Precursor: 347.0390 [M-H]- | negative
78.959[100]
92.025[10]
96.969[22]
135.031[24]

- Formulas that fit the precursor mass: C12H12Cl2F2N6 (-1.7 ppm), C10H13N4O8P (-2.4 ppm), C14H14F2O6S (-4.7 ppm); 71 CHNOPSFCl formulas within 5 ppm
- Formula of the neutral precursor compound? C10H13N4O8P
- From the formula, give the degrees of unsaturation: 7
- Class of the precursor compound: Purine nucleotides / Purine ribonucleotides
- Compound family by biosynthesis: Carbohydrates; Nucleosides
- Annotation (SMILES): O=c1nc[nH]c2c1ncn2C1OC(COP(=O)(O)O)C(O)C1O
- So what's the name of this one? IMP
- MS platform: Orbitrap ID-X
- Energy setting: 60% (normalized)
